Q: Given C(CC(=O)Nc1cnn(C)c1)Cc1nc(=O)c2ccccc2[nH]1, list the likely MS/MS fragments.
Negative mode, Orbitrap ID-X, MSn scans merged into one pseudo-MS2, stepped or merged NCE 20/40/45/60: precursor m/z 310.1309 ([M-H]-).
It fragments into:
159.0564;100 | 171.0563;35 |
310.1301;23 | 41.9984;11 |
40.0191;8 | 141.0459;7 |
213.0667;7 | 117.0459;6
